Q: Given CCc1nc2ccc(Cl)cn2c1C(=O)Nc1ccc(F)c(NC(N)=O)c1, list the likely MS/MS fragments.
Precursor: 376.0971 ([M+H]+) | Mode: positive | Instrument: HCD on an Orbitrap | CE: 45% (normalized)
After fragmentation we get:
130.0055 4, 166.0295 9 C8H5FNO2+, 179.0372 39 C9H8ClN2+, 181.0529 99 C9H10ClN2+, 207.0323 100 C10H8ClN2O+, 333.0919 4 C16H15ClFN4O+, 359.0706 30 C17H13ClFN4O2+
